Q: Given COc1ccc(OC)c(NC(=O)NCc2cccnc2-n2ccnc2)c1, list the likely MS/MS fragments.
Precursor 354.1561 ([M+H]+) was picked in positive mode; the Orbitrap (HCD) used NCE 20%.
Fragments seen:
354.1556 100 C18H20N5O3+
201.0770 78 C10H9N4O+
175.0979 16 C9H11N4+
154.0861 13 C8H12NO2+
158.0713 4 C9H8N3+
151.0865 4 C8H11N2O+
